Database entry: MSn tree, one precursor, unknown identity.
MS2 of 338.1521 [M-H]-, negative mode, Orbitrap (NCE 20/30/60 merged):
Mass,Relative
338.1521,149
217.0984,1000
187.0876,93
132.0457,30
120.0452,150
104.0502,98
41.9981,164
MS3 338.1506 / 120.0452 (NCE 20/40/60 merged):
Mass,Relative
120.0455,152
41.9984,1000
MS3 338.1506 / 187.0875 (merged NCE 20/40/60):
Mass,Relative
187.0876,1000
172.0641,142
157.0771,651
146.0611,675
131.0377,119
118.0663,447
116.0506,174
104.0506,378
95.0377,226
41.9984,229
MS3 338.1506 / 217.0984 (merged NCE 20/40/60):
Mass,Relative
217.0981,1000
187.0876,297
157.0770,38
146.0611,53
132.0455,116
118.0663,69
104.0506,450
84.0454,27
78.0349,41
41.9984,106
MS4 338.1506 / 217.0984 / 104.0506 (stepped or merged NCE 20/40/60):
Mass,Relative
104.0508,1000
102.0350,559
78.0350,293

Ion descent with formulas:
C19H20N3O3-, minus C12H14N2O2 gives C7H6NO-
C19H20N3O3-, minus C8H9NO2 gives C11H11N2O-
C19H20N3O3-, minus C7H7NO gives C12H13N2O2-, minus C5H7NO2 gives C7H6N-
1. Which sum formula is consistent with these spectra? C19H21N3O3
2. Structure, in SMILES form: O=C(NC(Cc1cccnc1)C(=O)NC1CCOC1)c1ccccc1
